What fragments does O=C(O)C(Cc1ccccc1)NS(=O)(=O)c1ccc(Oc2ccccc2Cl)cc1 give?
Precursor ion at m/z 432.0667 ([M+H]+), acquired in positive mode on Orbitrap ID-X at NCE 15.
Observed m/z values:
[91.054 61] C7H7+, [97.010 227] C5H5S+, [120.080 999] C8H10N+, [266.987 138] C12H8ClO3S+, [386.061 354] C20H17ClNO3S+
